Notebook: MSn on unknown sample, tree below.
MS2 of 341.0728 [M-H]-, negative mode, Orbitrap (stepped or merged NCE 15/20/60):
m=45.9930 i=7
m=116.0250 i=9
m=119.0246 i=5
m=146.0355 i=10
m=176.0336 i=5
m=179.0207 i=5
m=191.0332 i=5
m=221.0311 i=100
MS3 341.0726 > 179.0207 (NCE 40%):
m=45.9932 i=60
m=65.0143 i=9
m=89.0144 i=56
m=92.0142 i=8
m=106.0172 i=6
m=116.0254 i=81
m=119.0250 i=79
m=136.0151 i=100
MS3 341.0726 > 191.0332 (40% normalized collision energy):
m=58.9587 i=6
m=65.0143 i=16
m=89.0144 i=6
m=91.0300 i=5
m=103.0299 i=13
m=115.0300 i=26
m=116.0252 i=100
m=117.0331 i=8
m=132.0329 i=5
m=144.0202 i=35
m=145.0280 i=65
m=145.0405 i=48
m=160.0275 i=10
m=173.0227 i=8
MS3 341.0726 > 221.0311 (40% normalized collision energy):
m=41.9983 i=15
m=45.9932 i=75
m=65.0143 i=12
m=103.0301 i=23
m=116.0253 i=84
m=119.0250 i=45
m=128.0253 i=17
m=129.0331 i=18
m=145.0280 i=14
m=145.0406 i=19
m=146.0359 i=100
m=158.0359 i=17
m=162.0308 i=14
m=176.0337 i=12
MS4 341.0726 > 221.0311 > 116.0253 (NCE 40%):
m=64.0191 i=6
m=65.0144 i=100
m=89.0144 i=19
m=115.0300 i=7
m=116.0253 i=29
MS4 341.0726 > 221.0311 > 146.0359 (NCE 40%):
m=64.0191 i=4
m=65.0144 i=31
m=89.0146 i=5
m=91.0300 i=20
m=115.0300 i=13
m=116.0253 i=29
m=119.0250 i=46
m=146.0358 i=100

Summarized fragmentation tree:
C12H13N4O8- -(C6H10O5)-> C6H3N4O3-
C12H13N4O8- -(C4H8NO5)-> C8H5N3O3-
C12H13N4O8- -(C4H8O4)-> C8H5N4O4- -(C2H3NO4)-> C6H2N3-
C12H13N4O8- -(C4H8O4)-> C8H5N4O4- -(CHNO3)-> C7H4N3O-
{"formula": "C12H14N4O8", "class": "Benzoxadiazoles", "smiles": "[N+](=O)([O-])c1ccc(NC(C=O)C(O)C(O)C(O)CO)c2nonc12", "name": "2-NBDG"}
